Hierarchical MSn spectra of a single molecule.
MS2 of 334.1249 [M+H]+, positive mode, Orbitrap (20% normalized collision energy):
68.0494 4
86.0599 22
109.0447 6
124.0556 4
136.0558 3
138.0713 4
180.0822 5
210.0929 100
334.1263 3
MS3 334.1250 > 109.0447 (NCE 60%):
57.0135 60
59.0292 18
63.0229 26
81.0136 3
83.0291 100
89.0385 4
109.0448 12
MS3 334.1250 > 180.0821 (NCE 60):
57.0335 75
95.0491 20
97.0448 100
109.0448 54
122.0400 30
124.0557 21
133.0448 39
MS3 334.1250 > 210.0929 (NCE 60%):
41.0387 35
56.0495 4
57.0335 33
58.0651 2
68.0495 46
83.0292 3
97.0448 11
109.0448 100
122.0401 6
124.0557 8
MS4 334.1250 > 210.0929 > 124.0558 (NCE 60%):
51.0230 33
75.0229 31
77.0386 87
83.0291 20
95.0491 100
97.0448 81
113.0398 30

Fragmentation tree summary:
C18H18F2NO3+ -(C11H12FNO3)-> C7H6F+
C18H18F2NO3+ -(C8H7FO2)-> C10H11FNO+
C18H18F2NO3+ -(C7H5FO)-> C11H13FNO2+ -(C4H6O2)-> C7H7FN+
{"formula": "C18H17F2NO3", "smiles": "OCC12COC(c3ccc(F)cc3)N1C(c1ccc(F)cc1)OC2"}
